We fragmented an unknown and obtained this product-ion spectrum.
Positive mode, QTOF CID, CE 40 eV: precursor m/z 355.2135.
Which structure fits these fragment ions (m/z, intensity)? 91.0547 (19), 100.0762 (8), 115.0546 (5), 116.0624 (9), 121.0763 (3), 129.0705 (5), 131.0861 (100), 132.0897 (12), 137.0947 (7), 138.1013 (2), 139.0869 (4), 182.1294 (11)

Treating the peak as [M+H]+ leaves a neutral of 355.2135 - 1.0073 = 354.2062 Da.
Searched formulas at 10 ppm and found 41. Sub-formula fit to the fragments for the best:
C17H27FN4O3 -1.4 ppm, 99%
C20H26N4O2 +1.8 ppm, 99%
C18H31N2O3P -2.8 ppm, 89%
C13H23FN10O +6.2 ppm, 93%
C17H30N4O2S -7.7 ppm, 99%
Coverage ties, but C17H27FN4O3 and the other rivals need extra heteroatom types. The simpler C20H26N4O2 is right (+1.8 ppm; RDBE 10).
Which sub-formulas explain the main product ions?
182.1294 C9H16N3O+, loss of C11H11NO
131.0861 C10H11+, loss of C10H16N4O2
116.0624 C9H8+, loss of C11H19N4O2
100.0762 C5H10NO+, loss of C15H17N3O; methylene-morpholinium
91.0547 C7H7+, loss of C13H20N4O2; benzyl/tropylium
With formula C20H26N4O2, the structure that explains the spectrum is Cn1cc(C2(C)CN(C(=O)NCc3ccc(C4CC4)cc3)CCO2)cn1.
